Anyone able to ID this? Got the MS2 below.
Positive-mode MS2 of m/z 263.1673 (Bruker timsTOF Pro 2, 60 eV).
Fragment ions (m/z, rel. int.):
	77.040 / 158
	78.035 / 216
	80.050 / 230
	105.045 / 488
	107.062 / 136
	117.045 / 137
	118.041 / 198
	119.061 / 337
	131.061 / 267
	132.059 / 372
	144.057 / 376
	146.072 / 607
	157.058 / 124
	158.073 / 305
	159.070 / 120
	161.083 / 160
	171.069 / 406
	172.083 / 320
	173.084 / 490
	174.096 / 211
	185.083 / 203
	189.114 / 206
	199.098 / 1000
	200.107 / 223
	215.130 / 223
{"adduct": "[M+H]+", "formula": "C14H19FN4", "smiles": "CCc1nnc(N2CCCC(F)C2)c(C#N)c1CC"}
